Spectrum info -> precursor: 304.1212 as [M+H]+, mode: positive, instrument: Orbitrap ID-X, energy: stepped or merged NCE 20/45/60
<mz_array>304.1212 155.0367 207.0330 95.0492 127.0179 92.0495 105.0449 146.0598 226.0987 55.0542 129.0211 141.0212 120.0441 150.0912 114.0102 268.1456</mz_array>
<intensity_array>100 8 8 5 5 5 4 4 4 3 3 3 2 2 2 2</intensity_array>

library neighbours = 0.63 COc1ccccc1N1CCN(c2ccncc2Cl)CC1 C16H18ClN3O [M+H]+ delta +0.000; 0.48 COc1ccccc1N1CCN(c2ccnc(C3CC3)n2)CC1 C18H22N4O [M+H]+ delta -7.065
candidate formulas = C16H18ClN3O (+0.3 ppm), C12H19FN3O3P (-2.9 ppm), C13H19ClFN3O2 (-3.5 ppm); 17 CHNOPSFCl formulas within 5 ppm
formula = C16H18ClN3O
fragments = 207.0330 C10H8ClN2O+; 55.0542 C4H7+
smiles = c1(Cl)c(N2CCC(C)CC2)cnn(-c2ccccc2)c1=O
